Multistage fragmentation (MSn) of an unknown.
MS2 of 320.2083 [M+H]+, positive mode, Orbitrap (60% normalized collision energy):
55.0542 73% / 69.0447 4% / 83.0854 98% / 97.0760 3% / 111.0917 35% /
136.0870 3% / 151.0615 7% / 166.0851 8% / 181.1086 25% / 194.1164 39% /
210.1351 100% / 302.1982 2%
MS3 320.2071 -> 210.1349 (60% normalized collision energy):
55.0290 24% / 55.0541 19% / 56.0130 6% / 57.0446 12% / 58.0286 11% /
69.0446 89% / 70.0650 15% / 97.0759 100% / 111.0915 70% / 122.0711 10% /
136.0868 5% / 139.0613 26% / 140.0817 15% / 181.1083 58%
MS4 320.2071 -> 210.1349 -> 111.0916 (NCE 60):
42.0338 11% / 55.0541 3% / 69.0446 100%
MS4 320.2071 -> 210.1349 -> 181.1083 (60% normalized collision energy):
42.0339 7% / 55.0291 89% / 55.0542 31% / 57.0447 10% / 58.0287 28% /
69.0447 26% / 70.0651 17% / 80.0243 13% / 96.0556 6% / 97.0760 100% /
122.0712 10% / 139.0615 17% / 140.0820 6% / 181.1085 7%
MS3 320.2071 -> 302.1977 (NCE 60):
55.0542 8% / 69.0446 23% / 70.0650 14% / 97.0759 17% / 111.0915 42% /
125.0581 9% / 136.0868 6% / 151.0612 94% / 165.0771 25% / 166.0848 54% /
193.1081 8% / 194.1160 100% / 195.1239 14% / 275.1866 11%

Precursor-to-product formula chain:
C16H26N5O2+ -(C7H10O)-> C9H16N5O+ -(CH3N)-> C8H13N4O+
C16H26N5O2+ -(H2O)-> C16H24N5O+
1. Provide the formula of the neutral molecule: C16H25N5O2
2. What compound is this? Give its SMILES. COc1nc(CNC(=O)C2CCCCC2)nc(N2CCCC2)n1
